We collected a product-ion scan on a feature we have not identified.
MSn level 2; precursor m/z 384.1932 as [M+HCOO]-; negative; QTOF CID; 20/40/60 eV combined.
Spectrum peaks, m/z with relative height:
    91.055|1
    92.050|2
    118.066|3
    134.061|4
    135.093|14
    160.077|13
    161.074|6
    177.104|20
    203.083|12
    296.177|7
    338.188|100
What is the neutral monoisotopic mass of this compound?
339.1947
Formula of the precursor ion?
C21H26N3O4-
Which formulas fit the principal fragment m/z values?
338.188 C20H24N3O2-, 296.177 C18H22N3O-, 203.083 C11H11N2O2-, 177.104 C10H13N2O-, 160.077 C10H10NO-, 135.093 C8H11N2-, 134.061 C8H8NO-, 118.066 C8H8N-
State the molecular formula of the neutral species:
C20H25N3O2
In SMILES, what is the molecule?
CC(=O)Nc1cccc(C(C)NC(=O)NC(C)c2ccccc2C)c1
